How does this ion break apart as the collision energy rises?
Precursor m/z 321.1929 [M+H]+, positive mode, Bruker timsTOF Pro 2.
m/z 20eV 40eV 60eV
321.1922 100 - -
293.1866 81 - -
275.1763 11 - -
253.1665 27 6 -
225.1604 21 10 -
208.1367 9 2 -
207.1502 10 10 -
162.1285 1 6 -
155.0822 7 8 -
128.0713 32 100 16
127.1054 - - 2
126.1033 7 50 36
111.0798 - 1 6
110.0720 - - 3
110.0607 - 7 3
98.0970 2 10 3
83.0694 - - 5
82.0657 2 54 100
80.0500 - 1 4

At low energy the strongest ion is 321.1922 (C16H25N4O3+), but at high energy 82.0657 (C5H8N+) outgrows it.
{"formula": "C16H24N4O3", "smiles": "CC(C)(C)c1cn(C2CC(C(=O)O)CC2NC(=O)C2CC2)nn1"}
